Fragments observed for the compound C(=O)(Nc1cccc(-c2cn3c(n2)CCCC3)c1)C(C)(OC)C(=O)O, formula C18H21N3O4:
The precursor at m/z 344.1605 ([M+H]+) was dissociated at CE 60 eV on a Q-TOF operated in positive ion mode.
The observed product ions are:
BIG PEAKS (> 30 %): 214.1345 [C13H16N3+] | MID-SIZE PEAKS (5–30 %): 172.0878 [C10H10N3+] / 173.0950 | SMALL PEAKS (≤ 5 %): 106.0657 [C7H8N+] / 132.0685 / 133.0764 / 213.1256
Ion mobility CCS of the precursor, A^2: 192.3
